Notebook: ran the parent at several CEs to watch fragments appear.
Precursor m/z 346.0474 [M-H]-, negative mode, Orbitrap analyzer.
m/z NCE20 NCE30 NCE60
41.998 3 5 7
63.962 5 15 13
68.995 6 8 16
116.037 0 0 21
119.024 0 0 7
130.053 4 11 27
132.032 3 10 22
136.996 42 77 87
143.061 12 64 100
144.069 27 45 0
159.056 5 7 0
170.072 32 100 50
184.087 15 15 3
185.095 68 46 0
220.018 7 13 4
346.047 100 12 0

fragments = 220.018 C9H6N3O2S-; 136.996 C3F3N2O-; 116.037 C7H4N2-; 68.995 CF3-; 63.962 O2S-
formula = C13H12F3N3O3S
smiles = CC1(NS(=O)(=O)c2ccc(-c3noc(C(F)(F)F)n3)cc2)CC1
